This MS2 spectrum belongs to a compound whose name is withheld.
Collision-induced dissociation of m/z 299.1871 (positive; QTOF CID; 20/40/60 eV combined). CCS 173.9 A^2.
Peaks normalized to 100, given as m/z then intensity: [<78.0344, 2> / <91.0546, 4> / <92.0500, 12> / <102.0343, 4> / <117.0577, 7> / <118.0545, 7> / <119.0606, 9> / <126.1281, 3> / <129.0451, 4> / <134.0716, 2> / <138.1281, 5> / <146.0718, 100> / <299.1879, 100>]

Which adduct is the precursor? [M+H]+
Neutral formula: C17H22N4O
Functional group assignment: amide, pyridine, piperidine, pyrazole
Can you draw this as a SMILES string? Cc1nn(CC(=O)N2CCCC3CCCC32)c2ncccc12
What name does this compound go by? 2-{3-methyl-1H-pyrazolo[3,4-b]pyridin-1-yl}-1-{octahydro-1H-cyclopenta[b]pyridin-1-yl}ethan-1-one
